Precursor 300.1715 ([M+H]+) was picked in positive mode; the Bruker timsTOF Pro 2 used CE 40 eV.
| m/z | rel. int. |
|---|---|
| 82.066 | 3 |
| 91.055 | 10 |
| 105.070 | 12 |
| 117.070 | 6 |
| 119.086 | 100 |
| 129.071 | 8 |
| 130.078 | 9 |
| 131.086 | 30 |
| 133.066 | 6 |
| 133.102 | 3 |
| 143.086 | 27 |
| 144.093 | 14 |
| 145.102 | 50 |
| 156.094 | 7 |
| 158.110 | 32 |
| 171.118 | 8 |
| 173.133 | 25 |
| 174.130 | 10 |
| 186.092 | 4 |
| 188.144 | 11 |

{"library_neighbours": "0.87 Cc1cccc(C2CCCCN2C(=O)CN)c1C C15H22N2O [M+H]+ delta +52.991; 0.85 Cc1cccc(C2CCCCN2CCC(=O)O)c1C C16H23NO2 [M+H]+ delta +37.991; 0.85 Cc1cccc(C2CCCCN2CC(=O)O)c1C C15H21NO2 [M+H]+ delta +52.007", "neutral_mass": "299.1634", "candidate_formulas": "C14H22FN3O3 (-1.0 ppm), C9H23ClFN7O (+1.9 ppm), C17H21N3O2 (+2.8 ppm), C11H23F2N3O4 (-4.8 ppm); 21 CHNOPSFCl formulas within 10 ppm", "formula": "C17H21N3O2", "smiles": "Cc1cc(C)cc(C2CCN(C(=O)c3noc(C)n3)CC2)c1", "name": "4-(3,5-dimethylphenyl)-1-(5-methyl-1,2,4-oxadiazole-3-carbonyl)piperidine"}
